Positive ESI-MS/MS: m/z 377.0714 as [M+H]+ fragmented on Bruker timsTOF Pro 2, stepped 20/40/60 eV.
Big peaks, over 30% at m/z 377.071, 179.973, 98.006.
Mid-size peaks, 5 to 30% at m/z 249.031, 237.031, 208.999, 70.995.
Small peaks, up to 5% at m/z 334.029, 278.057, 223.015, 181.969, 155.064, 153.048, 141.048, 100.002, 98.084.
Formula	C14H15F3N4OS2
Smiles	c1(C(F)(F)F)nc(C(=O)N2CCCN(Cc3cscn3)CC2)cs1
Name	1-[(1,3-thiazol-4-yl)methyl]-4-[2-(trifluoromethyl)-1,3-thiazole-4-carbonyl]-1,4-diazepane
